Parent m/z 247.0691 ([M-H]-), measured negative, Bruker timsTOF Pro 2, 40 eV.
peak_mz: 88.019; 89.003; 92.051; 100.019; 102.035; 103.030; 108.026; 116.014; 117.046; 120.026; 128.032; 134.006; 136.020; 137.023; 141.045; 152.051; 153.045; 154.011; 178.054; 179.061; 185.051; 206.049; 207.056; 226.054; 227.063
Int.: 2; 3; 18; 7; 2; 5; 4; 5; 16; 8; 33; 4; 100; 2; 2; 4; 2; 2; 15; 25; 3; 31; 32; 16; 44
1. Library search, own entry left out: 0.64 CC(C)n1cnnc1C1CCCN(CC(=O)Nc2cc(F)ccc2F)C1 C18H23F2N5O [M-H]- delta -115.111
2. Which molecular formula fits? C13H10F2N2O
3. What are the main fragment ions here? 227.063 C13H8FN2O-, 136.020 C7H3FNO-, 128.032 C6H4F2N-
4. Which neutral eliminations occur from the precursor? FH (hydrogen fluoride) to 227.063
5. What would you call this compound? N-(2,3-difluorophenyl)-2-methylpyridine-3-carboxamide
6. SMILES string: Cc1ncccc1C(=O)Nc1cccc(F)c1F
